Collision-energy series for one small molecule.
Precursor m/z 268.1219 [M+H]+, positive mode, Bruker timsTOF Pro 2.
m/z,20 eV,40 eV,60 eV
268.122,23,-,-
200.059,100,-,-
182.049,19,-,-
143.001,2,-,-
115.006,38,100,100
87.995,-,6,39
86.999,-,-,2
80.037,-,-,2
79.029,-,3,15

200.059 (C8H11ClN3O+) is most intense at low collision energy but is overtaken by 115.006 (C4H4ClN2+) at high collision energy.
Fragments: 200.059 C8H11ClN3O+; 182.049 C8H9ClN3+; 115.006 C4H4ClN2+; 79.029 C4H3N2+
Formula: C13H18ClN3O
Smiles: O=C(Cn1cc(Cl)cn1)N(C1CCCC1)C1CC1
